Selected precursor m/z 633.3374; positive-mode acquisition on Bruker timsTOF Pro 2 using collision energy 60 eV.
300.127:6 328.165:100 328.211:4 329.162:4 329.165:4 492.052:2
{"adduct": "[2M+Na]+", "neutral_mass": "305.1739", "formula": "C16H23N3O3", "precursor_ion": "C32H46N6NaO6+"}
